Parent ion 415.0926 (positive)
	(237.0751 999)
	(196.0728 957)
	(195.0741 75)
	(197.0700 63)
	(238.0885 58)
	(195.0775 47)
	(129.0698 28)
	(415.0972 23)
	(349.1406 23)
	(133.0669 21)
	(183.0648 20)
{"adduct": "[M+Na]+", "neutral_mass": "392.1040", "formula": "C21H17ClN4O2", "fragments": "237.0751 C11H10N4NaO+, 196.0728 C11H11NNaO+", "smiles": "Cn1cnnc1-c1cccc(NC(=O)COc2ccc(Cl)c3ccccc23)c1", "instrument": "Bruker timsTOF Pro 2", "collision_energy": "40 eV", "ccs": "204.8"}
